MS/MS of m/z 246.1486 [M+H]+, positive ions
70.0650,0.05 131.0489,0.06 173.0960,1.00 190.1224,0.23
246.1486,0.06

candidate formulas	C15H19NO2 (-1.0 ppm), C10H20ClN5 (+2.4 ppm), C8H19N7S (-3.8 ppm), C10H19F4NO (+4.3 ppm)
formula	C15H19NO2
rdbe	7
class	Coumarans
smiles	CCC(=O)NCC1CC1c1cccc2c1CCO2
name	Tasimelteon
instrument	Orbitrap ID-X
collision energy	NCE 20
